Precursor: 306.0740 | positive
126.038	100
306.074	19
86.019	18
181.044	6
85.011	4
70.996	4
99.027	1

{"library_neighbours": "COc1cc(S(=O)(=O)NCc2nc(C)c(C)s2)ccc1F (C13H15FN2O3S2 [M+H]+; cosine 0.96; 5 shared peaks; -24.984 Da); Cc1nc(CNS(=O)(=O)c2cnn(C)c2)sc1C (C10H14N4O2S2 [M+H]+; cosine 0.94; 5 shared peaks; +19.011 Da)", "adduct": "[M+H]+", "candidate_formulas": "C14H15N3OS2 (+3.5 ppm), C9H7F4N7O (+6.2 ppm), C13H14F3NO2S (-9.9 ppm); 60 CHNOPSFCl formulas within 10 ppm", "formula": "C14H15N3OS2", "name": "3-[(4,5-dimethyl-1,3-thiazol-2-yl)methyl]-5,6-dimethyl-3H,4H-thieno[2,3-d]pyrimidin-4-one", "smiles": "Cc1nc(Cn2cnc3sc(C)c(C)c3c2=O)sc1C", "instrument": "Bruker timsTOF Pro 2", "collision_energy": "stepped 20/40/60 eV", "ccs": "168.1"}
